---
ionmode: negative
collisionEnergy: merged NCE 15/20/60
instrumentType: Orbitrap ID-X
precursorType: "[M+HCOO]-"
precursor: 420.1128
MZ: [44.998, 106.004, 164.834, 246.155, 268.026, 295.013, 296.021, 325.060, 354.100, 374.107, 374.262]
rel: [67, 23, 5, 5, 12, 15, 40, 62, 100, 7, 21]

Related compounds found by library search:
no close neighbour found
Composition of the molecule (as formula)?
C19H19ClFN3O2
Main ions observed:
374.107 C19H18ClFN3O2-
In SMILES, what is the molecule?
CCOc1cc2ncnc(NCc3c(F)cccc3Cl)c2cc1OCC
